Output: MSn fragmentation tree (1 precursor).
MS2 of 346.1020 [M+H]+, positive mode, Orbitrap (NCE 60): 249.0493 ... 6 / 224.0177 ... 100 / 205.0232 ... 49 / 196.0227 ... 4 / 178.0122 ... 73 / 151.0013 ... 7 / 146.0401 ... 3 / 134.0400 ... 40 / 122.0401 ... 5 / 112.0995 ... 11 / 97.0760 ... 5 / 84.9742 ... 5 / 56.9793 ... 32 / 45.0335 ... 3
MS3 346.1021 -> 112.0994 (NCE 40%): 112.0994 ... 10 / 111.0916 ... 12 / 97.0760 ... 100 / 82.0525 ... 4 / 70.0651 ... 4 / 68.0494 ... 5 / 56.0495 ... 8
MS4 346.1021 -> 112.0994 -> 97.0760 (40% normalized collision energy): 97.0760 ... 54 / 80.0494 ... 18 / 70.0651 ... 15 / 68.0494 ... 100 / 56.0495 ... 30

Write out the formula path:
C17H17FN3O2S+ -(C11H5FNO2S)-> C6H12N2+ -(CH3)-> C5H9N2+
1. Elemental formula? C17H16FN3O2S
2. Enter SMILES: O=C(c1csc(-c2ccc(F)cc2)n1)N1CCN(C2CC2)C(=O)C1
